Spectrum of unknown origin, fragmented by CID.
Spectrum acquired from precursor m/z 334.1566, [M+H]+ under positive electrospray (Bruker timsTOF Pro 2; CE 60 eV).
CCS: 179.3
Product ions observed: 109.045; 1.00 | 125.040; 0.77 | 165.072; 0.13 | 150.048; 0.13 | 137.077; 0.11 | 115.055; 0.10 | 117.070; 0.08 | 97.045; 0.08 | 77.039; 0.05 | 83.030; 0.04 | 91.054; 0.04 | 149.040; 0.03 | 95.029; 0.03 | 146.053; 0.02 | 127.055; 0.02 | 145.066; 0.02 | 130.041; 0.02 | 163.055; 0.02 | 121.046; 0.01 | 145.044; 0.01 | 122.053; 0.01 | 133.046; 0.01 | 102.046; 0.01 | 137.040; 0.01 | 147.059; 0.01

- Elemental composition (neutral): C17H20FN3O3
- Which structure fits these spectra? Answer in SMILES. Cc1noc(CCCC(=O)NC2CCCOc3cc(F)ccc32)n1
